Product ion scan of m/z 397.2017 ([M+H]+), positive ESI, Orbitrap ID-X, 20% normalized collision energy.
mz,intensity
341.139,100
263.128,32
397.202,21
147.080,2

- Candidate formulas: C19H31F3O3S (-0.4 ppm), C24H28O5 (+1.9 ppm), C11H29N10O2PS (+2.8 ppm), C14H26F6N4O2 (-4.0 ppm); 38 CHNOPSFCl formulas within 5 ppm
- Determine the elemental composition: C24H28O5
- PRECURSOR_FORMULA: C24H29O5+
- Fragment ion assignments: 341.139 C20H21O5+; 263.128 C15H19O4+
- What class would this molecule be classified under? Linear 1,3-diarylpropanoids / Chalcones and dihydrochalcones
- Molecular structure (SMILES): COc1cc(OC)c(CC=C(C)C)c(OC)c1C(=O)C=Cc1ccc(OC)cc1
